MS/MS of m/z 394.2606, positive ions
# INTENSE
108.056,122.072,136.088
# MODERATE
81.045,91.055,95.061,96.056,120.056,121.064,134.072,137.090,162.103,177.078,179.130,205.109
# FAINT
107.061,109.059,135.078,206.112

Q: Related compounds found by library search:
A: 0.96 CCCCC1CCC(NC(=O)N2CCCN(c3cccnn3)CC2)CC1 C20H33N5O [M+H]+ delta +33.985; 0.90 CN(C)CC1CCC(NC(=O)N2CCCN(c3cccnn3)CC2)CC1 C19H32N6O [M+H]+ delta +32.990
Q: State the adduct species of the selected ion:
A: [M+H]+
Q: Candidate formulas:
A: C23H31N5O (+1.2 ppm), C22H36ClN3O (-3.5 ppm), C18H31F4N5 (+4.5 ppm), C22H35NO5 (+4.6 ppm), C16H36N5O4P (+7.2 ppm); 24 CHNOPSFCl formulas within 10 ppm
Q: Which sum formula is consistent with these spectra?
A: C23H31N5O
Q: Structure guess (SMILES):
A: O=C(NCC1(Cc2ccccc2)CCCC1)N1CCCN(c2cccnn2)CC1
Q: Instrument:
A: Bruker timsTOF Pro 2
Q: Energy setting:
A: 60 eV
Q: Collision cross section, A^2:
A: 188.4
